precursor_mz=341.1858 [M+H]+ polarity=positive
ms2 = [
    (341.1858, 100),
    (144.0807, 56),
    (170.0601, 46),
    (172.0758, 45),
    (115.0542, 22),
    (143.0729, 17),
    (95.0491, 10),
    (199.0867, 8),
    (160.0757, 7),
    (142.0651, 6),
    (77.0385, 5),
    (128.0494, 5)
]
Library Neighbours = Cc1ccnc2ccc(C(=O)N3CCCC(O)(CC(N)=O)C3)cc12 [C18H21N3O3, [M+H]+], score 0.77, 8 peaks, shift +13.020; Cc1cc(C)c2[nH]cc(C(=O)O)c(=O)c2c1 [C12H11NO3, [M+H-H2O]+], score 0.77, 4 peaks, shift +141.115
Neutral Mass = 340.1787
Formula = C20H24N2O3
Smiles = Cc1ccc2cc(C(=O)N3CC(C)OC4(CCOCC4)C3)ccc2n1
Instrument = Orbitrap ID-X, MSn scans merged into one pseudo-MS2
Collision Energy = NCE 20/40/60 merged
